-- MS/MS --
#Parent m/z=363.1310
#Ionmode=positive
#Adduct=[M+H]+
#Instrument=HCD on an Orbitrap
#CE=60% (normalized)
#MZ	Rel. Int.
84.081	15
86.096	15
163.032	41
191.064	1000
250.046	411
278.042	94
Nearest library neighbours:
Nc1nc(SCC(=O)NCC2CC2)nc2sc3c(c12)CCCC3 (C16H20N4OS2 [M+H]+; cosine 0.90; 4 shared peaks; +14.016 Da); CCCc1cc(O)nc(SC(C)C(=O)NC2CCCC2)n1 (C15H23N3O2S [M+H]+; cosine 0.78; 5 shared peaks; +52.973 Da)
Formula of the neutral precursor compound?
C17H22N4OS2
Annotate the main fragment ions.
278.042 C12H12N3OS2+, 250.046 C11H12N3S2+, 191.064 C10H11N2S+
What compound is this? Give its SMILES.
Nc1nc(SCC(=O)N2CCCCC2)nc2sc3c(c12)CCCC3
